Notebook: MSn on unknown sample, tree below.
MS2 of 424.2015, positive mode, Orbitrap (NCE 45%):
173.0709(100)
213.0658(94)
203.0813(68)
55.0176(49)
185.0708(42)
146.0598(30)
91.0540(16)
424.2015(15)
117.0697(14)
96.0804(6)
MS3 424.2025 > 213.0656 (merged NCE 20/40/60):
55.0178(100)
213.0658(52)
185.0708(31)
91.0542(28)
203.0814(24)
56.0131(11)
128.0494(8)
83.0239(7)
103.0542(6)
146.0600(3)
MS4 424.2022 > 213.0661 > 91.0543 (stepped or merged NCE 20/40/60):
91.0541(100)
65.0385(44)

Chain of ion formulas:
C27H26N3O2+ -(C15H17N)-> C12H9N2O2+ -(C5H2N2O2)-> C7H7+
{"adduct": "[M+H]+", "formula": "C27H25N3O2", "smiles": "O=C(Cn1cnc(-c2ccccc2)cc1=O)NCCC(c1ccccc1)c1ccccc1"}
